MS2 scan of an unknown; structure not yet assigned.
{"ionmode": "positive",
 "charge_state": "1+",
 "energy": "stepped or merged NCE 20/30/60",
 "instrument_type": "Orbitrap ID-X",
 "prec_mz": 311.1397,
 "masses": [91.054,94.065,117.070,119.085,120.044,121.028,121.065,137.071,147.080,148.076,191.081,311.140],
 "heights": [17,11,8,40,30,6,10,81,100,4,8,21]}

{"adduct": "[M+H]+", "formula": "C18H18N2O3", "smiles": "Cc1ccc2c(c1)CCC(C(=O)Nc1ccc(C(N)=O)cc1)O2"}
